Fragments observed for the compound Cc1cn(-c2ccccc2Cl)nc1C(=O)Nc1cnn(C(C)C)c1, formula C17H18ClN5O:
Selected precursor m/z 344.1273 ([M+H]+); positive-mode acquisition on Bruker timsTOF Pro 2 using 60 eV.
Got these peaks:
155.061[100] = C10H7N2+; 219.032[58] = C11H8ClN2O+; 138.011[27]; 111.000[22] = C6H4Cl+; 128.050[8]; 162.011[7] = C9H5ClN+; 129.058[6]; 151.018[6]; 164.026[6]; 184.063[5]; 139.009[5]; 130.065[4]
